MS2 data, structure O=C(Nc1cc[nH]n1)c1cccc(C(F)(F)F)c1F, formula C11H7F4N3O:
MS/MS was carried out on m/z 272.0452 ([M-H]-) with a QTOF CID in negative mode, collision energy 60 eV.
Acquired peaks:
68.996 / 2 = CF3-, 73.009 / 9 = C6H-, 92.996 / 33, 108.021 / 57 = C4H2N3O-, 116.995 / 14, 123.004 / 10 = C7HF2-, 143.011 / 100 = C7H2F3-, 163.018 / 7 = C7H3F4-
